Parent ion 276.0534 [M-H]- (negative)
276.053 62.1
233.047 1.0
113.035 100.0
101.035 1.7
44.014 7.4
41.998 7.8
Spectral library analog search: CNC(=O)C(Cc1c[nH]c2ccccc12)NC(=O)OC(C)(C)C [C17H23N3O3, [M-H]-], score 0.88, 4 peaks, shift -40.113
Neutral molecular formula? C13H12ClN3O2
Top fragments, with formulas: 113.035 C4H5N2O2-; 44.014 CH2NO-; 41.998 CNO-
Compound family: Imidazolidines
Best-matching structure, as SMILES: CN1C(=O)NC(Cc2c[nH]c3c(Cl)cccc23)C1=O
What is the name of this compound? Necrostatin 2
Instrument: Orbitrap ID-X
Which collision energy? 20% (normalized)
